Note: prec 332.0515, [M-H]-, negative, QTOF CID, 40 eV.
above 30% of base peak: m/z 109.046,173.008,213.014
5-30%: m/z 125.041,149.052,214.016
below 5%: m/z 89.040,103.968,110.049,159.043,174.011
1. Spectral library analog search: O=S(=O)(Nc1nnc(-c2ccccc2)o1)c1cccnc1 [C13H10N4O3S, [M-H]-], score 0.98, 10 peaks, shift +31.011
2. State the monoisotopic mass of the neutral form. 333.0583
3. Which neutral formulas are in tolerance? C15H12FN3O3S (+1.3 ppm), C17H10F3NO3 (-7.5 ppm), C8H12F4N5O3P (-7.8 ppm), C11H14ClFN5O2P (+9.0 ppm); 87 CHNOPSFCl formulas within 10 ppm
4. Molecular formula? C15H12FN3O3S
5. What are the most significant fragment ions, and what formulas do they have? 173.008 C7H6FO2S-, 109.046 C7H6F-, 89.040 C7H5-
6. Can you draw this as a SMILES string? Cc1cc(F)cc(S(=O)(=O)Nc2nnc(-c3ccccc3)o2)c1
